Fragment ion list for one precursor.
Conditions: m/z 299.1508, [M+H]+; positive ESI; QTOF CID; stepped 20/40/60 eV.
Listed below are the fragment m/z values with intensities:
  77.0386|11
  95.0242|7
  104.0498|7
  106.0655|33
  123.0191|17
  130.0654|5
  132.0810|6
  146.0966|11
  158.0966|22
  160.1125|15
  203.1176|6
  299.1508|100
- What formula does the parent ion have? C16H19N4O2+
- Which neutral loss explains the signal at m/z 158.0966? C5H7N3O2
- What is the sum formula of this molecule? C16H18N4O2
- Top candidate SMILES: O=C(NCC1CCN(c2ccccc2)C1)c1ccc(=O)[nH]n1
